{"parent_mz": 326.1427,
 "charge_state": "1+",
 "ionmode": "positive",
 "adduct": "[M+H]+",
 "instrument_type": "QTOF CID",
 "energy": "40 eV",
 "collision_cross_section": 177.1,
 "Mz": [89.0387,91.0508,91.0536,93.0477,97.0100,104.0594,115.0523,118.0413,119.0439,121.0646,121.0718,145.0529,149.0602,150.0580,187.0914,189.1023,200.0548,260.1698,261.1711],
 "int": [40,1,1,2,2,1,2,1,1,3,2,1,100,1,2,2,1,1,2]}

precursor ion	C16H24NO4S+
formula	C16H23NO4S
rdbe	6
smiles	CCCN(C(=O)c1ccc(COC)cc1)C1CCS(=O)(=O)C1
name	N-(1,1-dioxo-1lambda6-thiolan-3-yl)-4-(methoxymethyl)-N-propylbenzamide
